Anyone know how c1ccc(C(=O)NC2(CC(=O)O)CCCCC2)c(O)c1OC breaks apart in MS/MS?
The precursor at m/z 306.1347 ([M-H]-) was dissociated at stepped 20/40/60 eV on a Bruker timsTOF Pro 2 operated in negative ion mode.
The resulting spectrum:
over 30%:
151.028	166.051	306.135
5 to 30%:
108.022
up to 5%:
247.121	262.145
